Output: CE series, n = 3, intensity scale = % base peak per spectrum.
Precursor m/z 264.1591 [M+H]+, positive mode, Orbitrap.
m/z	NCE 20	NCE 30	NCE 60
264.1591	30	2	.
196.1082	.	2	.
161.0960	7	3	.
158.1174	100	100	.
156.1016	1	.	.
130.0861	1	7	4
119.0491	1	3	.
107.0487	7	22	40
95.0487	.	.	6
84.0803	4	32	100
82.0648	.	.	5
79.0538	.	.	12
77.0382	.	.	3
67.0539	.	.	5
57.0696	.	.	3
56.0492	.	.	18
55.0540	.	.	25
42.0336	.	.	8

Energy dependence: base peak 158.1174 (C8H16NO2+) at low CE -> 84.0803 (C5H10N+) at high CE.
FRAGMENTS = 158.1174 C8H16NO2+, 107.0487 C7H7O+, 84.0803 C5H10N+, 79.0538 C6H7+, 56.0492 C3H6N+, 55.0540 C4H7+
FORMULA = C15H21NO3
NAME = ethyl 2-(2,2-dimethyl-2,3,4,5-tetrahydro-1,4-benzoxazepin-4-yl)acetate
SMILES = CCOC(=O)CN1Cc2ccccc2OC(C)(C)C1
